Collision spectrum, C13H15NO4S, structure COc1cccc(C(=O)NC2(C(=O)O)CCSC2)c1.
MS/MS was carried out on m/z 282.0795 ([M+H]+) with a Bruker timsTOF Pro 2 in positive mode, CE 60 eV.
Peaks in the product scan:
77.039/100(C6H5+) 92.026/77(C6H4O+) 107.050/35(C7H7O+) 135.045/15(C8H7O2+)
CCS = 160.4
